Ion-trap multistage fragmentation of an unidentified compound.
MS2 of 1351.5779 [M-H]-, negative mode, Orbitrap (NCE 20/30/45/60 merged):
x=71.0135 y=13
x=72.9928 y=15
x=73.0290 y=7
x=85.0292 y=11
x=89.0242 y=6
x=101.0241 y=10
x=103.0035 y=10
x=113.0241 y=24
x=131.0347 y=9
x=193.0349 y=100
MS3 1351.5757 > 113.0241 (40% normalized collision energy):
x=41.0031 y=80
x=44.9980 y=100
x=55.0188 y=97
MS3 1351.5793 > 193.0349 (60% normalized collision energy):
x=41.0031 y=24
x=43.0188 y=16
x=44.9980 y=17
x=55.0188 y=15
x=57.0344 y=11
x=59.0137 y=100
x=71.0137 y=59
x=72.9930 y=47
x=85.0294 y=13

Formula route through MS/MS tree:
C62H95O32- -(C57H90O29)-> C5H5O3-
C62H95O32- -(C56H86O25)-> C6H9O7-
Elemental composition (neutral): C62H96O32. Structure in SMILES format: CC(=O)OC1C(C)OC(OC(=O)C23CCC4(C)C(=CCC5C6(C)CC(O)C(OC7OC(C(=O)O)C(O)C(O)C7O)C(C)(C(=O)O)C6CCC54C)C2CC(C)(C)CC3O)C(OC2OC(C)C(O)C(OC3OC(CO)C(O)C(O)C3O)C2O)C1OC1OC(CO)C(O)C(O)C1O.
